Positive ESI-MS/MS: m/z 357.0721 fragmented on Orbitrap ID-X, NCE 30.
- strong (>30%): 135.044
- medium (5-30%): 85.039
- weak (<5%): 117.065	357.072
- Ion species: [M+H]+
- State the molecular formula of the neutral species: C18H16N2O2S2
- Formula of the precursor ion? C18H17N2O2S2+
- Identify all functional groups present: thioether; benzene ring; thiophene; pyrimidine
- What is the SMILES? c1nc(SCc2ccc3c(c2)OCO3)c2c3c(sc2n1)CCCC3
